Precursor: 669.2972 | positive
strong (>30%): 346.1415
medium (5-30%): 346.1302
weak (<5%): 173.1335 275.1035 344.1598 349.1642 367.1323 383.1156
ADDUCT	[2M+Na]+
NEUTRAL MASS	323.1533
FORMULA	C17H22FNO4
RDBE	7
SMILES	c1cc(F)cc(C(C)NC(=O)C2CCC(C(=O)O)CC2)c1OC
INSTRUMENT	Bruker timsTOF Pro 2
COLLISION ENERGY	40 eV
CCS	259.4
